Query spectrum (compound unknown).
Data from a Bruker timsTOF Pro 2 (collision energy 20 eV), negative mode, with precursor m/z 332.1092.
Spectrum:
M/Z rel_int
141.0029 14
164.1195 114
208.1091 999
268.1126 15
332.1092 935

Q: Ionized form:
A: [M-H]-
Q: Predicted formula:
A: C13H20FN3O4S
Q: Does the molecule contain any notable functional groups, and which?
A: carboxylic acid, sulfonamide, piperidine, imidazole
Q: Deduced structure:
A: O=S(=O)(CCCF)N1CCCC(c2nc(C)c(C(=O)O)[nH]2)C1
Q: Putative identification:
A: 2-[1-(3-fluoropropanesulfonyl)piperidin-3-yl]-4-methyl-1H-imidazole-5-carboxylic acid
